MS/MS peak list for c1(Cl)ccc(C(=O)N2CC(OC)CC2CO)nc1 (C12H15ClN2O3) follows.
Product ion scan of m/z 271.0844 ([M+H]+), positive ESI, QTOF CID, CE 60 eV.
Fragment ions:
high (> 30 %) | 111.995 [C5H3ClN+], 76.019 [C5H2N+]
mid (5–30 %) | 75.011 [C5HN+]
low (≤ 5 %) | 84.984, 126.011
